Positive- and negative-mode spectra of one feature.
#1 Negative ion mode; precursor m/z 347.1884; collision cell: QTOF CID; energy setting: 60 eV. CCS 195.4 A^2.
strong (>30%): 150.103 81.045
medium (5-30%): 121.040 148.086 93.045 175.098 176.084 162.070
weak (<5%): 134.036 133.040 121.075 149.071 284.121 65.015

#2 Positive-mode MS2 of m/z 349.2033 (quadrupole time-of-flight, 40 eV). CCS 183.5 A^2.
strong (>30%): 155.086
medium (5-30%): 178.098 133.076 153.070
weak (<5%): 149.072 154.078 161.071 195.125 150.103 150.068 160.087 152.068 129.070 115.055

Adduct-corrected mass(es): 348.1957 from 347.1884 as [M-H]-, 348.1960 from 349.2033 as [M+H]+.
Formula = C21H24N4O
Fragments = from the [M+H]+ precursor, 178.098 C9H12N3O+; 155.086 C12H11+; 153.070 C12H9+; 149.072 C8H9N2O+; 133.076 C8H9N2+
Smiles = CC(NC(=O)c1c[nH]nc1C1CCCNC1)c1cccc2ccccc12
